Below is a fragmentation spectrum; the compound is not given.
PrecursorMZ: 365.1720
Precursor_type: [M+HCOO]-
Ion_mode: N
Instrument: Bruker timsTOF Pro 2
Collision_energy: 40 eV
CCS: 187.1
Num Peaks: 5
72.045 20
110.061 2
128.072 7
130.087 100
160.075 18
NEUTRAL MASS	320.1736
PRECURSOR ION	C18H25N2O6-
FRAGMENTS	160.075 C10H10NO-; 130.087 C6H12NO2-; 128.072 C6H10NO2-; 72.045 C3H6NO-
FORMULA	C17H24N2O4
RDBE	7
GROUPS	alcohol, urea, benzene ring, piperidine
SMILES	O=C(NCc1cccc2c1CCOC2)N1CCC(O)C(CO)C1
